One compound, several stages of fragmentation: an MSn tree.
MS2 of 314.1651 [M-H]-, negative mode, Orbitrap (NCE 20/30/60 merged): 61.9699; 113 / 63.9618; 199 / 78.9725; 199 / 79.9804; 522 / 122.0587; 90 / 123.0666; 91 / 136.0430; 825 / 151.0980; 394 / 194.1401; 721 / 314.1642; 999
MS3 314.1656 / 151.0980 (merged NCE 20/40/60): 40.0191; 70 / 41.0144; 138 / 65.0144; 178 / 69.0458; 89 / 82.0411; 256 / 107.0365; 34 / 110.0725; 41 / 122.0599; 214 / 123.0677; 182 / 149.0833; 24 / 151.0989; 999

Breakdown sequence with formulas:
C13H24N5O2S-, minus C6H13NO2S gives C7H11N4-
1. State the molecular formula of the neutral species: C13H25N5O2S
2. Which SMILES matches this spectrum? CCCCS(=O)(=O)NCCNc1cc(NCC)nc(C)n1
